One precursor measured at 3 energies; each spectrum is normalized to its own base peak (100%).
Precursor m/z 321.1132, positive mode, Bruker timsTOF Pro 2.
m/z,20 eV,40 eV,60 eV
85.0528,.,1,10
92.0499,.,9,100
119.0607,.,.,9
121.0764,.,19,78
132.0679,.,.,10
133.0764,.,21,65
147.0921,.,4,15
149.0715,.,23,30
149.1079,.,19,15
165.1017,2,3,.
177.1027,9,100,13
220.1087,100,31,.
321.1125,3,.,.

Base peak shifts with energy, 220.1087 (C11H14N3O2+) first, then 92.0499 (C6H6N+) at the top of the ramp.
adduct	[M+H]+
fragments	220.1087 C11H14N3O2+; 177.1027 C10H13N2O+; 149.1079 C9H13N2+; 149.0715 C8H9N2O+; 147.0921 C9H11N2+; 133.0764 C8H9N2+; 132.0679 C8H8N2+; 121.0764 C7H9N2+
formula	C13H16N6O2S
smiles	O=C(NCc1cccnc1N1CCOCC1)Nc1nncs1
